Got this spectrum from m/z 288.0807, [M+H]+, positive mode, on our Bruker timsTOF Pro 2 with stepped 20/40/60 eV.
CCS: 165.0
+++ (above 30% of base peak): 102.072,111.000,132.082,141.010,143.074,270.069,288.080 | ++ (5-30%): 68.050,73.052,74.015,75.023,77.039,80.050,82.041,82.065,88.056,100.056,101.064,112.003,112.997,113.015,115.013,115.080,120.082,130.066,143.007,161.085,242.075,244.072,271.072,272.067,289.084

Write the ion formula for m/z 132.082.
C6H11FNO+
Proposed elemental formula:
C13H15ClFNO3
Substructure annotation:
amide, alcohol, benzene ring, pyrrolidine, aryl chloride
Annotation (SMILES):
O=C(COc1ccc(Cl)cc1)N1CC(F)CC1CO
